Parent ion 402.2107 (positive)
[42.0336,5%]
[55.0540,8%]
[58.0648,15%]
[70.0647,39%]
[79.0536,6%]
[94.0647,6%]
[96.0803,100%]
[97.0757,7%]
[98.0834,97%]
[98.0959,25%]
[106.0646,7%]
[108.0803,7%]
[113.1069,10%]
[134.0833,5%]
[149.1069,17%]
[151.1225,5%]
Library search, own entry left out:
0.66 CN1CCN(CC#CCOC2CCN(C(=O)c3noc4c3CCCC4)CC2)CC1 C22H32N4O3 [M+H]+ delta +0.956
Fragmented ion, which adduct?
[M+H]+
Neutral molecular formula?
C18H26F3N5O2
Identify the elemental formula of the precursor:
C18H27F3N5O2+
What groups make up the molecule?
tertiary amine; piperidine; piperazine; trifluoromethyl; alkyne
Structural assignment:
CN1CCN(CC#CCOC2CCN(Cc3nnc(C(F)(F)F)o3)CC2)CC1
Which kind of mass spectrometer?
Orbitrap ID-X
CE:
NCE 60
